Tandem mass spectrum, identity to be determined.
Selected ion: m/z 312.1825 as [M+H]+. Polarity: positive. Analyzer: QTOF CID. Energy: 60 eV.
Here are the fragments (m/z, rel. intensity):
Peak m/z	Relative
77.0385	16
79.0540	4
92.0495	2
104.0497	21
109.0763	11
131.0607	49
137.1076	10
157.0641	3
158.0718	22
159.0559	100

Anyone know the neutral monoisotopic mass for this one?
311.1746
PRECURSOR_FORMULA:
C17H22N5O+
Fragmentation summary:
159.0559 C9H7N2O+; 158.0718 C9H8N3+; 131.0607 C8H7N2+
Identify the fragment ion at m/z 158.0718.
C9H8N3+
What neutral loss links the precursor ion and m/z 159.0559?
C8H15N3
Which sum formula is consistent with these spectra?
C17H21N5O
From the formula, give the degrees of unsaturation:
10
Which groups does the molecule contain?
amide; pyridine; imidazole; pyrazole
Resolved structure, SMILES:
Cc1ccn2cc(C(=O)NCCCn3nc(C)cc3C)nc2c1
